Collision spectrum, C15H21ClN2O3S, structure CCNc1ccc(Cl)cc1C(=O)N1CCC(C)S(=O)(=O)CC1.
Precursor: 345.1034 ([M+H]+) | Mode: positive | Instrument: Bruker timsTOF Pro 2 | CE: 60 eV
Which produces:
strong (>30%): 164.0267
medium (5-30%): 128.0500 129.0576 140.0268
weak (<5%): 77.0393 118.0654 119.0733
Ion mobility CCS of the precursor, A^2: 174.7
